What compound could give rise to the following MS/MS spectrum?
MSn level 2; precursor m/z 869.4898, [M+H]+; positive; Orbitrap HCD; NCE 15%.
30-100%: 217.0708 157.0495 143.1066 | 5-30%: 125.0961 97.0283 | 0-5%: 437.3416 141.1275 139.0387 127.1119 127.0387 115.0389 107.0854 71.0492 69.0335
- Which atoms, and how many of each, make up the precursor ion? C45H73O16+
- Best-fit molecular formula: C45H72O16
- Which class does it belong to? Steroids and steroid derivatives / Steroidal glycosides
- SMILES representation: C1(C(C)(C)O)CCC(C)(C2C(O)CC3(C)C4CC(OC5OC(CO)C(O)C(O)C5O)C5C(C)(C)C(OC6OCC(O)C(OC(C)=O)C6OC(C)=O)CCC56CC46CCC23C)O1
- Assigned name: Astragaloside I
